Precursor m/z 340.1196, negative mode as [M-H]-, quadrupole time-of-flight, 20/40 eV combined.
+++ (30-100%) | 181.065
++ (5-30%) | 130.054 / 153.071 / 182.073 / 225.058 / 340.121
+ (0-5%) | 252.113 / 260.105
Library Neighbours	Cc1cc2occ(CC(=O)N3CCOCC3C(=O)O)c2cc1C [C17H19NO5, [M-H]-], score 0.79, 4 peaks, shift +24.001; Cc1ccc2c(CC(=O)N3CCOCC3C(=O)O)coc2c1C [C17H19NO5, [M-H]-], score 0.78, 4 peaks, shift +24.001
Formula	C19H19NO5
Rdbe	11
Smiles	Cc1c(C(=O)N2CC(O)C(O)C(O)C2)oc2c1ccc1ccccc12
